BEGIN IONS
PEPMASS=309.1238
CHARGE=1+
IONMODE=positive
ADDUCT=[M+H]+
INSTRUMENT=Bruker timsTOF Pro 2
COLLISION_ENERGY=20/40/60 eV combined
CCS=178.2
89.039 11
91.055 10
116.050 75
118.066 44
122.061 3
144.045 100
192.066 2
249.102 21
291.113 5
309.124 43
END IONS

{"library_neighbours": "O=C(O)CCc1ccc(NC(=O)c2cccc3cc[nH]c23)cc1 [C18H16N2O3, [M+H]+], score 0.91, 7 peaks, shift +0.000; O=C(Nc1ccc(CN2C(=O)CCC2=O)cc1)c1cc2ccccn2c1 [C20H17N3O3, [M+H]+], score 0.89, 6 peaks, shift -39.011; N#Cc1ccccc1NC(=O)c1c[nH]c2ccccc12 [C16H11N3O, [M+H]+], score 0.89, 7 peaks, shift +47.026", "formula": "C18H16N2O3", "rdbe": "12", "groups": "carboxylic acid, amide, benzene ring, indole", "smiles": "O=C(O)CCc1ccc(NC(=O)c2ccc3cc[nH]c3c2)cc1"}
